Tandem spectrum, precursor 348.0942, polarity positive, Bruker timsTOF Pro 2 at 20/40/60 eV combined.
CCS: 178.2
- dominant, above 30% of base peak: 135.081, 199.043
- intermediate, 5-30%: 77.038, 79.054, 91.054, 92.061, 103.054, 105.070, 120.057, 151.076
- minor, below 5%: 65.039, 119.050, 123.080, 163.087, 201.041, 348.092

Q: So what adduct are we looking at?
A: [M+H]+
Q: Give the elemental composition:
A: C14H21NO5S2
Q: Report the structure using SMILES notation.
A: COc1cc(C)c(S(=O)(=O)NCC2(S(C)(=O)=O)CC2)cc1C
